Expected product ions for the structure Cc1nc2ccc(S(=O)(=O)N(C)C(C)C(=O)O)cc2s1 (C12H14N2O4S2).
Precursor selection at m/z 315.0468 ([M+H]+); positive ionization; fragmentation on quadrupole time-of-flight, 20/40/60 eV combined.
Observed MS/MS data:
strong (>30%): 149.030 [C8H7NS+] 315.048 [C12H15N2O4S2+]
medium (5-30%): 108.003 148.022 [C8H6NS+]
weak (<5%): 109.011 117.058 151.026 243.025 [C9H11N2O2S2+]
Collision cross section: 169.7
